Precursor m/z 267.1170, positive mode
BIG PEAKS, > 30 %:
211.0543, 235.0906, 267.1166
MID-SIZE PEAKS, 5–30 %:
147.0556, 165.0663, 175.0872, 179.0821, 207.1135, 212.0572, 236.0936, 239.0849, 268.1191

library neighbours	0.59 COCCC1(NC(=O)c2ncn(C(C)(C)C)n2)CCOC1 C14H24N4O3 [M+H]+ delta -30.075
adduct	[M+H]+
neutral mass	266.1089
formula	C13H18N2O2S
fragments	235.0906 C12H15N2OS+; 211.0543 C9H11N2O2S+; 165.0663 C8H9N2O2+
groups	ester; methoxy; thioether; pyridine
smiles	CCC1CN(c2ncccc2C(=O)OC)CCS1
instrument	Bruker timsTOF Pro 2
collision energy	20 eV
ccs	155.7
